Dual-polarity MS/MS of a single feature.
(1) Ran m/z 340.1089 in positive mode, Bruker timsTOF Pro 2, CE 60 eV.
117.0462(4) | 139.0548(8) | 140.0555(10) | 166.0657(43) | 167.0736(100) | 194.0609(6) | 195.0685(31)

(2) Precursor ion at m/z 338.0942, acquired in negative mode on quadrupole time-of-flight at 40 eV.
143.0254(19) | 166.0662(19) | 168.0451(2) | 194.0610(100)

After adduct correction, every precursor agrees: 339.1016 from 340.1089 as [M+H]+; 339.1015 from 338.0942 as [M-H]-.
FORMULA: C21H13N3O2
FRAGMENTS: from the [M-H]- precursor, 194.0610 C13H8NO-, 166.0662 C12H8N-, 143.0254 C8H3N2O-
SMILES: N#Cc1ccccc1NC(=O)c1cc(-c2ccco2)nc2ccccc12
